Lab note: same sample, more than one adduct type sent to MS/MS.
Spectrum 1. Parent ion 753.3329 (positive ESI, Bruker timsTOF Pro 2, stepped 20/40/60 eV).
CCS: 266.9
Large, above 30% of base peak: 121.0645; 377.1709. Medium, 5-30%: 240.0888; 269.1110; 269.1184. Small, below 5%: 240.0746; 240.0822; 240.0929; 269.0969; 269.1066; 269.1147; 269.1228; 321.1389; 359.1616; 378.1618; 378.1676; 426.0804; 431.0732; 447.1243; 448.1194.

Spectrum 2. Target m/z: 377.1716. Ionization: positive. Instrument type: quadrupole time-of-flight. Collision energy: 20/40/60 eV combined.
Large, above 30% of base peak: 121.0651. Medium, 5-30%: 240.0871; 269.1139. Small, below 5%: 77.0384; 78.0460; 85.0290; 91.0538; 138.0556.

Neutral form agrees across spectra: 376.1628 from 753.3329 as [2M+H]+; 376.1643 from 377.1716 as [M+H]+.
Formula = C19H24N2O6
Fragments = from the [2M+H]+ precursor, 377.1709 C19H25N2O6+; 240.0888 C11H14NO5+; 121.0645 C8H9O+
Smiles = COc1ccc(CN2CC(C(=O)N3CCOC(CC(=O)O)C3)CC2=O)cc1
